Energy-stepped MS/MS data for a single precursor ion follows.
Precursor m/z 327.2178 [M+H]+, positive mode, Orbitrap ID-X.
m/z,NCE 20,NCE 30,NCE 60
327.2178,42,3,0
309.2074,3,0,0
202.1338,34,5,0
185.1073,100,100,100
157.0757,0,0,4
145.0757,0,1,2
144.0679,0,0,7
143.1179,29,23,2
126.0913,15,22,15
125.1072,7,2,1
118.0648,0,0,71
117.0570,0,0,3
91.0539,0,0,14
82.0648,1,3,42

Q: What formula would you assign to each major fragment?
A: 202.1338 C12H16N3+; 185.1073 C12H13N2+; 143.1179 C7H15N2O+; 126.0913 C7H12NO+; 91.0539 C7H7+; 82.0648 C5H8N+
Q: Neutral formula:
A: C19H26N4O
Q: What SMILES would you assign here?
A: c1(-c2ccccc2)cnc(C(CC)NC(=O)CCC2CCNC2)[nH]1
